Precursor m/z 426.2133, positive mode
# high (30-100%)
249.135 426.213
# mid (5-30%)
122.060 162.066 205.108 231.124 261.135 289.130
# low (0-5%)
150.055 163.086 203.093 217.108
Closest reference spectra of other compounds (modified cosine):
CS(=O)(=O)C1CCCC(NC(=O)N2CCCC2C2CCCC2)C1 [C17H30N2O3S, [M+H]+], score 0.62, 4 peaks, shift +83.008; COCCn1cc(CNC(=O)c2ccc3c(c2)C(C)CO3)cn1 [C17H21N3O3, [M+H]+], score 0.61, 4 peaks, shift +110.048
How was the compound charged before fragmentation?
[M+H]+
Which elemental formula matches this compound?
C22H27N5O4
Precursor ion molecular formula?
C22H28N5O4+
For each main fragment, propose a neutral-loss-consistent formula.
289.130 C14H17N4O3+; 261.135 C13H17N4O2+; 249.135 C12H17N4O2+; 231.124 C12H15N4O+; 205.108 C10H13N4O+; 203.093 C10H11N4O+; 162.066 C8H8N3O+; 122.060 C7H8NO+
Substructures:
amide, benzene ring, morpholine, pyrimidine
Canonical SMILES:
CCOc1ccc(NC(=O)Cn2c(N3CCOCC3)nc3cc(C)n(C)c3c2=O)cc1
So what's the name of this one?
2-[5,6-DIMETHYL-2-(MORPHOLIN-4-YL)-4-OXO-3H,4H,5H-PYRROLO[3,2-D]PYRIMIDIN-3-YL]-N-(4-ETHOXYPHENYL)ACETAMIDE
Instrument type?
Orbitrap ID-X
Energy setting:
stepped or merged NCE 20/45/60
